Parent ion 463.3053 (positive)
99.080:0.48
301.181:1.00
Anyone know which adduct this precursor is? [M+H-H2O]+. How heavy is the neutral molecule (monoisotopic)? 480.3087. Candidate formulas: C27H44O7 (-0.2 ppm), C16H40F4N10S (-1.7 ppm), C21H45N4O6P (+1.9 ppm), C27H48Cl2F2 (-3.2 ppm), C22H46FN4O2PS (+4.7 ppm); 43 CHNOPSFCl formulas within 5 ppm. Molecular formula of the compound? C27H44O7. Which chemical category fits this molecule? Bile acids, alcohols and derivatives. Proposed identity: 20-HYDROXYECDYSONE. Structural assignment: CC(C)(O)CCC(O)C(C)(O)C1CCC2(O)C3=CC(=O)C4CC(O)C(O)CC4(C)C3CCC12C. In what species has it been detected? Rhaponticum carthamoides, Ajuga reptans, Rhaponticum integrifolium, Spinacia oleracea and others. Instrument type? Orbitrap ID-X. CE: 20% (normalized).
